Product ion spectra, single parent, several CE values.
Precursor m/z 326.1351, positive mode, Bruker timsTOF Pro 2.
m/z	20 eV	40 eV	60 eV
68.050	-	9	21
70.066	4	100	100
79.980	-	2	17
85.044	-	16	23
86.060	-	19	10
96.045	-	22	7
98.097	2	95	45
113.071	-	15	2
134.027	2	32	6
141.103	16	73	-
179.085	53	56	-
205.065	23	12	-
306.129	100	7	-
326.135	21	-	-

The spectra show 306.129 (C12H21FN3O3S+) as the strongest signal at low energy, with 70.066 (C4H8N+) taking its place at high energy.
- So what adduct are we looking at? [M+H]+
- What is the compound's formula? C12H21F2N3O3S
- Can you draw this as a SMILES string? CCNS(=O)(=O)C1CCN(C(=O)NCC2(C(F)F)CC2)C1
